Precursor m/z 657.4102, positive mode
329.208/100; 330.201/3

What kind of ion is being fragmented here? [2M+H]+. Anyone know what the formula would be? C17H24N6O. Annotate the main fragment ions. 329.208 C17H25N6O+. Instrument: Bruker timsTOF Pro 2. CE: 20 eV. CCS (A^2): 255.6.
